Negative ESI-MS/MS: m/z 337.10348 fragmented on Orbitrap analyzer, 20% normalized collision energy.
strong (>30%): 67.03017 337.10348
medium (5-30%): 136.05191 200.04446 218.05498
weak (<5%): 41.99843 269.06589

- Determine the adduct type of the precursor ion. [M-H]-
- Possible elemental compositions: C12H22ClF3O5 (-0.1 ppm), C13H20F2N2O4S (-1.3 ppm), C14H13F3N6O (+1.4 ppm); 38 CHNOPSFCl formulas within 5 ppm
- Empirical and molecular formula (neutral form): C14H13F3N6O
- State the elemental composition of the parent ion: C14H12F3N6O-
- If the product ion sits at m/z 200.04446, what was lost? C6H7N3O
- Anyone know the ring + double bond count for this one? 10
- Predicted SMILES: Cn1nc(C(F)(F)F)c2cc(C(=O)NCCn3cccn3)cnc21
